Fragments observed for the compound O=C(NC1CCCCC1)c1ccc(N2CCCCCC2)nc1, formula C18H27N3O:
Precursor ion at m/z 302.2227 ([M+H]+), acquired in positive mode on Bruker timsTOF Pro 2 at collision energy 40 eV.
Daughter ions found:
121.0400,9; 138.0667,11; 150.0668,15; 203.1188,5; 205.1343,9; 218.1296,3; 220.1452,41; 232.1454,19; 300.2077,9; 302.2232,100
CCS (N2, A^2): 185.7
